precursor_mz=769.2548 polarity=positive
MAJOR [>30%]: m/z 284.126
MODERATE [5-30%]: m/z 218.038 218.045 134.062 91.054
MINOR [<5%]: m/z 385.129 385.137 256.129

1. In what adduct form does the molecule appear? [2M+H]+
2. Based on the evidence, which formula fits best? C17H19F3N4OS
3. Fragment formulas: 218.038 C10H8N3OS+; 91.054 C7H7+
4. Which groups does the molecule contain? amide, thioether, benzene ring, trifluoromethyl
5. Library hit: 4-[(4H-1,2,4-triazol-3-ylsulfanyl)methyl]-N-[3-(trifluoromethyl)cyclohexyl]benzamide
6. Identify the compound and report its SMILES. O=C(NC1CCCC(C(F)(F)F)C1)c1ccc(CSc2nnc[nH]2)cc1
7. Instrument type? Bruker timsTOF Pro 2
8. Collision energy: 60 eV
9. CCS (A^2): 263.2
